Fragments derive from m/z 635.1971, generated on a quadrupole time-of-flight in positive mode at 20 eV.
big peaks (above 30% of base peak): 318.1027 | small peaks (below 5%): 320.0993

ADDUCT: [2M+H]+
NEUTRAL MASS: 317.0946
FORMULA: C14H15N5O2S
